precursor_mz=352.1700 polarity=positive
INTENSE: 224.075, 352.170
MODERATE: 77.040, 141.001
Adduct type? [M+H]+
Identify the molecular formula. C17H25N3O3S
Annotate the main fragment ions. 224.075 C11H14NO2S+; 141.001 C6H5O2S+; 77.040 C6H5+
Which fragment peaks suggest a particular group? 77.040 = phenyl
Q: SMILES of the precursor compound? CN1CCN(C(=O)C2CCCCN2S(=O)(=O)c2ccccc2)CC1
Instrument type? Bruker timsTOF Pro 2
Collision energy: stepped 20/40/60 eV
CCS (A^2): 176.8
